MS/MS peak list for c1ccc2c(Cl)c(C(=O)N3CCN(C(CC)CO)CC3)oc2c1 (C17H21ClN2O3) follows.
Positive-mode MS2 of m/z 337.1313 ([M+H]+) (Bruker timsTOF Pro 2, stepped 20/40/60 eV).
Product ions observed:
Strong (> 30 %): [123.0000 [C7H4Cl+], 178.9897 [C9H4ClO2+], 337.1318 [C17H22ClN2O3+]]
Medium (5–30 %): [222.0320 [C11H9ClNO2+], 248.0474 [C13H11ClNO2+], 265.0742 [C13H14ClN2O2+], 294.0893 [C15H17ClNO3+]]
Collision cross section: 184.0
